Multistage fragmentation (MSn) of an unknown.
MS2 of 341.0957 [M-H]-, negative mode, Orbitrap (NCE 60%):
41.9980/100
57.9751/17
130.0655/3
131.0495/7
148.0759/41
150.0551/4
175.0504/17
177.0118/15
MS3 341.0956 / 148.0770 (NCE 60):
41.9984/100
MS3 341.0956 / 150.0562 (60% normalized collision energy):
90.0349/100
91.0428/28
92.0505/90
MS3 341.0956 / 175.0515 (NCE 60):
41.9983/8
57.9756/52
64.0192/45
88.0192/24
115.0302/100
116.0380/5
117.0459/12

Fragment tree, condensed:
C18H17N2O3S-, minus C9H7NO2S gives C9H10NO-
C18H17N2O3S-, minus C10H9NOS gives C8H8NO2-
formula: C18H18N2O3S
smiles: COC(=O)c1ccccc1NC(=S)NC(=O)CCc1ccccc1
